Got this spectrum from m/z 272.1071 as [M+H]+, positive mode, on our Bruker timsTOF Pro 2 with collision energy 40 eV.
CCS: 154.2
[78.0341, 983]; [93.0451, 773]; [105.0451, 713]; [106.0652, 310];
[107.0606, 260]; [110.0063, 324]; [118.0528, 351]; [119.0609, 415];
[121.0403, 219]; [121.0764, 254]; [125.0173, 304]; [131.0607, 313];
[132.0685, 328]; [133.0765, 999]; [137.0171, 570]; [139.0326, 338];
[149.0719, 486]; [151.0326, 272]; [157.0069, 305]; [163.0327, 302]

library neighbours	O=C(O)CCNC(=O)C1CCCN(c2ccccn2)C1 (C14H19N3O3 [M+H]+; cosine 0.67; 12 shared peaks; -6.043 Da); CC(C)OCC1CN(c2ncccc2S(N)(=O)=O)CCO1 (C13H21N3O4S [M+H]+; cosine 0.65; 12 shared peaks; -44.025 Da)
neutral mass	271.0991
formula	C11H17N3O3S
precursor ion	C11H18N3O3S+
fragments	137.0171 C6H5N2S+, 133.0765 C8H9N2+, 105.0451 C6H5N2+, 93.0451 C5H5N2+, 78.0341 C5H4N+
groups	sulfonamide; pyridine
smiles	CC1CN(c2ncccc2S(N)(=O)=O)CCCO1
